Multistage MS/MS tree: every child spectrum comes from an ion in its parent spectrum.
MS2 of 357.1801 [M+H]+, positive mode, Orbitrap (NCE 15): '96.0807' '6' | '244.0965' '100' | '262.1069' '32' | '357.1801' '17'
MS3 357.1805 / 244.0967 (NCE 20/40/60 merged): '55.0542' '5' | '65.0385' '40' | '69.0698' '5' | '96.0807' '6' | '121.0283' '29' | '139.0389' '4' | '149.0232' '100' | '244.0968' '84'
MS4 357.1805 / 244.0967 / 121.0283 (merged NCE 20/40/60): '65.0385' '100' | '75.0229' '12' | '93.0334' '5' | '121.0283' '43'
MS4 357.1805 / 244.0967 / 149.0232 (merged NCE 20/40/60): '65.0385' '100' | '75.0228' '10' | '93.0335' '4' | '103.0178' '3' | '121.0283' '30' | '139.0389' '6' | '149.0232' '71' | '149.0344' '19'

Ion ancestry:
C20H25N2O4+, minus C6H11NO gives C14H14NO3+, minus C7H9NO gives C7H5O2+
- what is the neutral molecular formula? C20H24N2O4
- SMILES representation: O=C1CCCCCN1C(=O)c1cccc(C(=O)N2CCCCCC2=O)c1
